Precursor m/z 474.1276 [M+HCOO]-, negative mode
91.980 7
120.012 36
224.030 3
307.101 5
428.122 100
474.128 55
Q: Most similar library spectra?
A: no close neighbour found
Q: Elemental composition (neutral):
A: C19H25ClFN3O3S
Q: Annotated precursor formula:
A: C20H26ClFN3O5S-
Q: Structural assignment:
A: O=C(NCC1(c2ccc(F)cc2Cl)CC1)N1CCCC(N2CCCS2(=O)=O)C1
Q: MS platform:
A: Bruker timsTOF Pro 2
Q: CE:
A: stepped 20/40/60 eV
Q: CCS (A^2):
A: 200.8
